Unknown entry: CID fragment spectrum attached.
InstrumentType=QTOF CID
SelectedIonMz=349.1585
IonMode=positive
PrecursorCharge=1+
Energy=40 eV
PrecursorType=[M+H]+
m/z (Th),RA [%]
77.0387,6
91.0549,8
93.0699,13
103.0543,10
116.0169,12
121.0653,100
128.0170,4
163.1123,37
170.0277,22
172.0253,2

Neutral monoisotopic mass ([M+H]+): 349.1585 - 1.0073 = 348.1512 Da
Even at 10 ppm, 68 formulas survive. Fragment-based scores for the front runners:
C18H24N2O3S +1.3 ppm, 99%
C15H25FN2O4S -2.0 ppm, 99%
C13H19F3N6O2 -2.7 ppm, 93%
C12H25N6O2PS +4.3 ppm, 99%
C11H21FN8O2S +5.8 ppm, 99%
Equal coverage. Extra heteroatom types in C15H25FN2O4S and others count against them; C18H24N2O3S stands (+1.3 ppm, RDBE 8).
Fragment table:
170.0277 C7H8NO2S+, loss of C11H17NO
163.1123 C11H15O+, loss of C7H10N2O2S
121.0653 C8H9O+, loss of C10H16N2O2S
116.0169 C4H6NOS+, loss of C14H19NO2
103.0543 C8H7+, loss of C10H18N2O3S
93.0699 C7H9+, loss of C11H16N2O3S
91.0549 C7H7+, loss of C11H18N2O3S; benzyl/tropylium
Note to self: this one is Cc1csc(=O)n1CCC(=O)NC(C)c1cccc(OC(C)C)c1, C18H24N2O3S.
